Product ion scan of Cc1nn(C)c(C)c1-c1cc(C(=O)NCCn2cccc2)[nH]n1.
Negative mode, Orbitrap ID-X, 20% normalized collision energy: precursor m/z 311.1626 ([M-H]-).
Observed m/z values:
mz,intensity
66.0343,4
175.0982,4
244.1200,11
311.1627,100
